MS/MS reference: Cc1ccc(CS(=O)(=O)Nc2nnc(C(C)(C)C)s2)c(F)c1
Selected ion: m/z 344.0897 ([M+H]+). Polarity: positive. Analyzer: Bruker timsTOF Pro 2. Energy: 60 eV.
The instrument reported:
m/z 77.039 intensité 0.27 (C6H5+); m/z 97.046 intensité 0.06 (C6H6F+);
m/z 101.039 intensité 0.02; m/z 102.013 intensité 0.04 (C2H4N3S+);
m/z 102.047 intensité 0.02; m/z 103.055 intensité 0.39;
m/z 121.045 intensité 0.03 (C8H6F+); m/z 123.061 intensité 1.00 (C8H8F+)
Ion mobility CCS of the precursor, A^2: 171.8
